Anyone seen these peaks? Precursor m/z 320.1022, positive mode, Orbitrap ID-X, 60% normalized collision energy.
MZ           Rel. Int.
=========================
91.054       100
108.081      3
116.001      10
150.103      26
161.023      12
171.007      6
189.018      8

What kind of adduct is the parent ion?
[M+H]+
Formula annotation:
C13H14ClN7O
Annotated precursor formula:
C13H15ClN7O+
Which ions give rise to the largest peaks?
171.007 C5H4ClN4O+; 150.103 C8H12N3+; 91.054 C7H7+
Diagnostic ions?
91.054 = benzyl/tropylium
Identify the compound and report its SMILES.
NC(=NCc1ccccc1)NC(=O)c1nc(Cl)c(N)nc1N
Putative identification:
Benzamil
